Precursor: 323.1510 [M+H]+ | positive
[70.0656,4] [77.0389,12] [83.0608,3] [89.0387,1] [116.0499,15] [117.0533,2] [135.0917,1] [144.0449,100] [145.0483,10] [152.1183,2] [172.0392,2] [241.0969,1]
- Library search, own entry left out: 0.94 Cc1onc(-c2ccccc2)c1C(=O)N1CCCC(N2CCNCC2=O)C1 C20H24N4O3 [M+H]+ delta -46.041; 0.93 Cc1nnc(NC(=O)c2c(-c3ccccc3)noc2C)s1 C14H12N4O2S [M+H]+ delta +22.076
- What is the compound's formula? C18H18N4O2
- Elemental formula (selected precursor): C18H19N4O2+
- Annotated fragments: 144.0449 C9H6NO+; 116.0499 C8H6N+; 83.0608 C4H7N2+; 77.0389 C6H5+; 70.0656 C4H8N+
- Key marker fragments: 77.0389 = phenyl, 70.0656 = pyrrolinium (proline/pyrrolidine immonium)
- Substructure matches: amide; benzene ring; pyrrolidine; pyrazole
- Output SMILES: Cc1cnn(C2CCN(C(=O)c3cc(-c4ccccc4)no3)C2)c1
- Instrument: Bruker timsTOF Pro 2
- Which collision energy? 40 eV
- Collision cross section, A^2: 181.6
